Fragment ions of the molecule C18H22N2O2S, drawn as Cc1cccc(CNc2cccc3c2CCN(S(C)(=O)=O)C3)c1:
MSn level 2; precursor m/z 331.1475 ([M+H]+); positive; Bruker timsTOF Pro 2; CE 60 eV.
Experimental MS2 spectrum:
peak_mz,I(rel),label
77.040,20,C6H5+
79.056,20,C6H7+
103.055,19,C8H7+
105.071,100,C8H9+
119.074,3,C8H9N+
145.077,7,C9H9N2+
206.098,3,C15H12N+
207.105,4,C15H13N+
CCS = 177.8
